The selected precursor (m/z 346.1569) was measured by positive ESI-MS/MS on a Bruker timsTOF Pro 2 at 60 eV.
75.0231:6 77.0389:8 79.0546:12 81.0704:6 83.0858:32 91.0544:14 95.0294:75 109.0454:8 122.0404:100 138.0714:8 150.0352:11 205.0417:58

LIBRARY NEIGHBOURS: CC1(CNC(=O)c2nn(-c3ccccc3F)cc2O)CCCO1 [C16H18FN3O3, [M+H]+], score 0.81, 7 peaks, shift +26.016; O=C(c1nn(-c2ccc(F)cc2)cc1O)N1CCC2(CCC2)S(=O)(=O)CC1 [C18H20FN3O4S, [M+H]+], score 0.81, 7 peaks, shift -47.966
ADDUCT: [M+H]+
NEUTRAL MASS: 345.1489
FORMULA: C18H20FN3O3
FRAGMENTS: 205.0417 C10H6FN2O2+, 95.0294 C6H4F+, 91.0544 C7H7+, 83.0858 C6H11+, 79.0546 C6H7+
DIAGNOSTIC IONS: 109.0454 = fluorobenzyl; 77.0389 = phenyl
RDBE: 10
SMILES: CC1CC2(CO1)CC(NC(=O)c1nn(-c3ccc(F)cc3)cc1O)C2
